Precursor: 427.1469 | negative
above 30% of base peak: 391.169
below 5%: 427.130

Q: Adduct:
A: [M+Cl]-
Q: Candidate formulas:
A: C20H28N2O4S (+1.3 ppm), C25H25FO3 (-3.2 ppm), C15H29ClN6O2S (+3.5 ppm), C14H29N6O3PS (+4.0 ppm); 52 CHNOPSFCl formulas within 5 ppm
Q: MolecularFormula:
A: C20H28N2O4S
Q: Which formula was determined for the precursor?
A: C20H28ClN2O4S-
Q: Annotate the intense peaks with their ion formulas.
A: 391.169 C20H27N2O4S-
Q: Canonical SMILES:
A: Cc1ccc(S(=O)(=O)N(C)C)cc1NC(=O)C12CCC(C)(C(=O)C1)C2(C)C
Q: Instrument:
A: Orbitrap ID-X
Q: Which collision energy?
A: 20% (normalized)
